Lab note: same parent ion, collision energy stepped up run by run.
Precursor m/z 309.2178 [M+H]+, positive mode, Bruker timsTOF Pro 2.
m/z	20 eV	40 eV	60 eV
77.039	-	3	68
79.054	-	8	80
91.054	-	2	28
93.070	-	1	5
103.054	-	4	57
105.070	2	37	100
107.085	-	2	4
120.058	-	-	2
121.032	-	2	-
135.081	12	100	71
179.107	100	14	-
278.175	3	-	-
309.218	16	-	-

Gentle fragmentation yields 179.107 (C11H15O2+) as the main ion, while stronger fragmentation makes 105.070 (C8H9+) the main ion.
Assigned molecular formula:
C17H28N2O3
What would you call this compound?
(3R,5S)-5-[({[3-(ethoxymethyl)-4-methoxyphenyl]methyl}(methyl)amino)methyl]pyrrolidin-3-ol
Connectivity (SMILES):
CCOCc1cc(CN(C)CC2CC(O)CN2)ccc1OC
